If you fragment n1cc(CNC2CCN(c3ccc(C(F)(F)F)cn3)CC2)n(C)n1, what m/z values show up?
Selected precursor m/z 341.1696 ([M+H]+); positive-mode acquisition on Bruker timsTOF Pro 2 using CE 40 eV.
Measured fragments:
# m/z  INTENSITY  Annotation
175.048  1.000  C7H6F3N2+
201.064  0.279  C9H8F3N2+
229.095  0.243  C11H12F3N2+
189.064  0.137  C8H8F3N2+
227.080  0.129  C11H10F3N2+
84.056  0.077  C3H6N3+
96.056  0.064  C4H6N3+
146.021  0.060  C6H3F3N+
CCS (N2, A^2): 169.7
